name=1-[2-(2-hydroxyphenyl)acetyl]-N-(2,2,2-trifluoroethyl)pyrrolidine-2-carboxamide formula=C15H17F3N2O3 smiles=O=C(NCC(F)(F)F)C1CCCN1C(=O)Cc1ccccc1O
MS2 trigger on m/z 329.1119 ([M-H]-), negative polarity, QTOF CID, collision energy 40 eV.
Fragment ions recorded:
# mass  RA
68.997  130
86.006  31
98.023  59
125.072  32
133.030  363
135.057  58
155.062  36
175.069  401
195.075  1000
CCS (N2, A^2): 168.0
